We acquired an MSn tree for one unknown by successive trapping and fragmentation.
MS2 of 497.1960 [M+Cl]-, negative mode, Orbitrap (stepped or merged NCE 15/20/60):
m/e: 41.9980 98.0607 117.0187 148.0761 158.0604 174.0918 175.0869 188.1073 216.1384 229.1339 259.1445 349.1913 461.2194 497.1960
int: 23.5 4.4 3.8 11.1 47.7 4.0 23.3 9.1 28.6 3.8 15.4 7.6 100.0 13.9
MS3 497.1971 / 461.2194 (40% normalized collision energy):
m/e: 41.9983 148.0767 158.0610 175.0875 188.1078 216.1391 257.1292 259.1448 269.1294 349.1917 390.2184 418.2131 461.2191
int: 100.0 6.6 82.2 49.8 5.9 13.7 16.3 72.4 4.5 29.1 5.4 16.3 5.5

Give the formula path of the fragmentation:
C26H30ClN4O4-, minus ClH gives C26H29N4O4-
Question: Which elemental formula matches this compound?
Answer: C26H30N4O4
Question: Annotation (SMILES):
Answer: Cc1cc(C)cc(C(=O)N2CCCC(C(=O)NCc3cccc(C4(C)NC(=O)NC4=O)c3)C2)c1
